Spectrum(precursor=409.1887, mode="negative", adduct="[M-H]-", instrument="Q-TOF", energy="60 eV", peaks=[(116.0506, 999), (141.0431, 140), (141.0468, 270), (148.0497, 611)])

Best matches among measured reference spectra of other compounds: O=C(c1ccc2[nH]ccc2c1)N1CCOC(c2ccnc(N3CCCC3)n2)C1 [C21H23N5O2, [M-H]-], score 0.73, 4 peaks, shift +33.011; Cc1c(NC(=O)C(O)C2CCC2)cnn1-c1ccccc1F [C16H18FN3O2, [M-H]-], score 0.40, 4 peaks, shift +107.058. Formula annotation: C22H26N4O4. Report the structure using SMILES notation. COC1(c2nc(C3CCOCC3)no2)CCN(C(=O)c2cccc3cc[nH]c23)CC1.
